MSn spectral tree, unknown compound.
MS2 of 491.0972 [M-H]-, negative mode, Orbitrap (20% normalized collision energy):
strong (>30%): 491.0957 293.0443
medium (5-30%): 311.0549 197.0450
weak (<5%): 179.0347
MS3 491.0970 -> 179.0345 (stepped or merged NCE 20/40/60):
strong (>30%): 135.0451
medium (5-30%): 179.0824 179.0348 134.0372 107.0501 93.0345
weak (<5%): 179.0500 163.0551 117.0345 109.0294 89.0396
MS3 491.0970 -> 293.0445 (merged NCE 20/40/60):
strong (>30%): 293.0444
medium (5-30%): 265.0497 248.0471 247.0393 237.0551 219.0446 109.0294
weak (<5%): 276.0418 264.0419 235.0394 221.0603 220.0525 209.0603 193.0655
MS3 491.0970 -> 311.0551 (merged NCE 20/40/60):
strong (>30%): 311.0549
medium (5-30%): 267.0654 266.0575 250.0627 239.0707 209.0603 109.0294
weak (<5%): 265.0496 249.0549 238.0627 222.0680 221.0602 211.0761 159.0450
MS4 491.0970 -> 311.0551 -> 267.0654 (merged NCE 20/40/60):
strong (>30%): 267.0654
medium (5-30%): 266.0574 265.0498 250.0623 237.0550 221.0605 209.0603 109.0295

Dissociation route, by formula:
C26H19O10- -(C17H12O6)-> C9H7O4-
C26H19O10- -(C9H10O5)-> C17H9O5-
C26H19O10- -(C9H8O4)-> C17H11O6- -(CO2)-> C16H11O4-
Question: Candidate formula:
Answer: C26H20O10
Question: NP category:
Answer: Shikimates and Phenylpropanoids / Lignans
Question: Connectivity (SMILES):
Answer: O=C(C=Cc1ccc(O)c2oc(-c3ccc(O)c(O)c3)cc12)OC(Cc1ccc(O)c(O)c1)C(=O)O
Question: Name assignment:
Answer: Salvianolic acid C
Question: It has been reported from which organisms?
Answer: Salvia miltiorrhiza, Salvia prionitis, Salvia cavaleriei, Salvia officinalis, among others
